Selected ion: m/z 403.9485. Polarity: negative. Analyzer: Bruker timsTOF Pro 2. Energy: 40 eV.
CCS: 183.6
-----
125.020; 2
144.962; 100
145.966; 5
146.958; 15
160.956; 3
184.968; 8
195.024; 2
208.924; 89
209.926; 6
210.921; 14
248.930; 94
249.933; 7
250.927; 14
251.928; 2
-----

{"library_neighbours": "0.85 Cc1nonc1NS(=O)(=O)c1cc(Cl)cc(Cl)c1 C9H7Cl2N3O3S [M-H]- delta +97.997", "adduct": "[M-H]-", "neutral_mass": "404.9553", "formula": "C14H7Cl2F2N3O3S", "fragments": "208.924 C6H3Cl2O2S-; 144.962 C6H3Cl2-", "smiles": "O=S(=O)(Nc1nnc(-c2ccc(F)c(F)c2)o1)c1cc(Cl)cc(Cl)c1", "name": "3,5-dichloro-N-[5-(3,4-difluorophenyl)-1,3,4-oxadiazol-2-yl]benzene-1-sulfonamide"}
